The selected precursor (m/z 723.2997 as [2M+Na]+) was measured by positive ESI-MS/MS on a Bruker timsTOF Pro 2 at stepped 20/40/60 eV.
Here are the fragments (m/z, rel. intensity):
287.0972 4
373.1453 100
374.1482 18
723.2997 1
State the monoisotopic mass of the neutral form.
350.1554
Q: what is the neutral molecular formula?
C17H20F2N4O2
What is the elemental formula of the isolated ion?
C34H40F4N8NaO4+
Ring/double-bond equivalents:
9
